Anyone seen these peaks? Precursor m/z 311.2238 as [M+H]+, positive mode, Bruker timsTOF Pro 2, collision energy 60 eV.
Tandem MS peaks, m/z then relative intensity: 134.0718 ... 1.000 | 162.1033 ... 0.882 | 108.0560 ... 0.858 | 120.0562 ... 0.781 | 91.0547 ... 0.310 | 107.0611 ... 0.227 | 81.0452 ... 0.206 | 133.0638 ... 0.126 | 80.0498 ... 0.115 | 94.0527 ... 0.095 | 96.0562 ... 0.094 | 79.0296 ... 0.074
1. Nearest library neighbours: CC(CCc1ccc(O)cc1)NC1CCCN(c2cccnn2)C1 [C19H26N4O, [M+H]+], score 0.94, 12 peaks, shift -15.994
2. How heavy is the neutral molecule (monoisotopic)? 310.2157
3. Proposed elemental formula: C19H26N4
4. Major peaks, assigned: 162.1033 C9H12N3+, 134.0718 C7H8N3+, 133.0638 C7H7N3+, 120.0562 C6H6N3+, 108.0560 C5H6N3+, 107.0611 C6H7N2+, 81.0452 C4H5N2+, 80.0498 C5H6N+
5. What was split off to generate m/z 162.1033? C10H15N
6. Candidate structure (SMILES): CC(C)(CNC1CCCN(c2cccnn2)C1)c1ccccc1
7. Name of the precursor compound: N-(2-methyl-2-phenylpropyl)-1-(pyridazin-3-yl)piperidin-3-amine
